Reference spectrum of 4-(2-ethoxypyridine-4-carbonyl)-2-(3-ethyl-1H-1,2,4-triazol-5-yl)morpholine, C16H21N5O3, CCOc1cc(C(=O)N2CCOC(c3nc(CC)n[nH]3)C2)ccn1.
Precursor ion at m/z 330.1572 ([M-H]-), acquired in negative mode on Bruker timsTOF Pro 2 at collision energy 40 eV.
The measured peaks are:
| m/z | rel. int. |
|---|---|
| 93.023 | 292 |
| 94.031 | 40 |
| 110.073 | 125 |
| 122.062 | 999 |
| 138.068 | 119 |
| 163.098 | 23 |
| 166.051 | 183 |
Ion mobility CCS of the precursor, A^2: 178.2
